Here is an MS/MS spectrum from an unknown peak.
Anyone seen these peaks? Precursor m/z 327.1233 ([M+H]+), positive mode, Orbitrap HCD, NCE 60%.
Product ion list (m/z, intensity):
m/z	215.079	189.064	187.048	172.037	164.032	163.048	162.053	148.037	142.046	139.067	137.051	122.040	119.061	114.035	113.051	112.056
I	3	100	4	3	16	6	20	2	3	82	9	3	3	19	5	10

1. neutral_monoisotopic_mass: 326.1155
2. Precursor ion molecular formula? C15H15F4N4+
3. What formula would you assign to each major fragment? 215.079 C10H10F3N2+; 189.064 C8H8F3N2+; 187.048 C8H6F3N2+; 163.048 C6H6F3N2+; 139.067 C7H8FN2+; 137.051 C7H6FN2+; 119.061 C7H7N2+; 113.051 C5H6FN2+
4. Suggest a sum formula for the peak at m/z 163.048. C6H6F3N2+
5. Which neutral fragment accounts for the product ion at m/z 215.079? C5H5FN2
6. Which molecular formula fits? C15H14F4N4
7. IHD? 9
8. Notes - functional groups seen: pyridine; piperazine; trifluoromethyl; aryl fluoride
9. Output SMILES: Fc1ccc(N2CCN(c3ccc(C(F)(F)F)cn3)CC2)nc1
10. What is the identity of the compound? 1-(5-fluoropyridin-2-yl)-4-[5-(trifluoromethyl)pyridin-2-yl]piperazine
